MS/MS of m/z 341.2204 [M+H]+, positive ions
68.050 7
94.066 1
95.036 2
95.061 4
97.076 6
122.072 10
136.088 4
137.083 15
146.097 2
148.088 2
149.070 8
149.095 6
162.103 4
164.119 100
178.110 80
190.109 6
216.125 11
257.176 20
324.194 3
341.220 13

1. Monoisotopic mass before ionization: 340.2124
2. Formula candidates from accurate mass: C17H24N8 (+2.1 ppm), C12H30FN6O2P (-6.1 ppm), C18H35Cl2F (+9.2 ppm); 25 CHNOPSFCl formulas within 10 ppm
3. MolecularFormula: C17H24N8
4. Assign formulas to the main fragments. 216.125 C11H14N5+; 178.110 C8H12N5+; 164.119 C9H14N3+; 137.083 C6H9N4+; 122.072 C6H8N3+
5. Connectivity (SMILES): n1c(CCC)cc(NC2CCc3nc(C(C)C)nn3C2)n2ncnc12
6. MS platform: Bruker timsTOF Pro 2
7. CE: 40 eV
8. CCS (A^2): 193.1
